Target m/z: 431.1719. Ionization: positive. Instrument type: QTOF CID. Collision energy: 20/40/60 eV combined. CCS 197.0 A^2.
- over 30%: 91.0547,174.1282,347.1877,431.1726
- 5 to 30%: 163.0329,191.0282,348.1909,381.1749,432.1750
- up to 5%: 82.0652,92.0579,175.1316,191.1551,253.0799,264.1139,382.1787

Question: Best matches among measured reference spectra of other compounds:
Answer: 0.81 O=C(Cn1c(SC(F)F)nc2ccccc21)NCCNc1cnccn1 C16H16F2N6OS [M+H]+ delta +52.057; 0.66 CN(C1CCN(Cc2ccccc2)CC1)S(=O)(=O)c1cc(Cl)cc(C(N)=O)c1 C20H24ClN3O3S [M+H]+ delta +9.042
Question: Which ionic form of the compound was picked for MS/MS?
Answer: [M+H]+
Question: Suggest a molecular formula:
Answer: C22H24F2N4OS
Question: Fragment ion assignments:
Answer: 381.1749 C21H25N4OS+, 347.1877 C21H23N4O+, 191.0282 C9H7N2OS+, 174.1282 C12H16N+, 163.0329 C8H7N2S+, 91.0547 C7H7+
Question: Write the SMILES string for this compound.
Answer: O=C(Cn1c(SC(F)F)nc2ccccc21)NC1CCN(Cc2ccccc2)CC1
